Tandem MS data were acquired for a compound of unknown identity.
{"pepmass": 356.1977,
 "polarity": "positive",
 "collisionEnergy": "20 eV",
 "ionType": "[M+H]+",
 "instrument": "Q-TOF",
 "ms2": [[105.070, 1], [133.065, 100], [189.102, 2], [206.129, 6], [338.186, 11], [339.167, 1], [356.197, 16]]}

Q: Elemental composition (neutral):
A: C20H25N3O3
Q: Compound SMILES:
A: CCc1ccccc1C(=O)NCC1CC(c2nc(C3CC3)no2)CC1O
